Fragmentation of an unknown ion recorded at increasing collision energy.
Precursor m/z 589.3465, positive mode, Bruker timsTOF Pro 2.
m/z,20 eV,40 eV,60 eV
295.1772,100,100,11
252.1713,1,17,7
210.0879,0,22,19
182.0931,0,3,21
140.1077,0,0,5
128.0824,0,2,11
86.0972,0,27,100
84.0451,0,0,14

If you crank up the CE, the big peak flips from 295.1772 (C14H23N4O3+) to 86.0972 (C5H12N+).
Q: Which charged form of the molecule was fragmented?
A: [2M+H]+
Q: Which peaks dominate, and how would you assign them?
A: 295.1772 C14H23N4O3+, 252.1713 C13H22N3O2+, 210.0879 C9H12N3O3+, 182.0931 C8H12N3O2+, 128.0824 C5H10N3O+, 86.0972 C5H12N+, 84.0451 C4H6NO+
Q: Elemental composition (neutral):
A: C14H22N4O3
Q: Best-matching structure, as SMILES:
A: CC(C)CN1CC(C(=O)NCC(C)c2ncon2)CC1=O
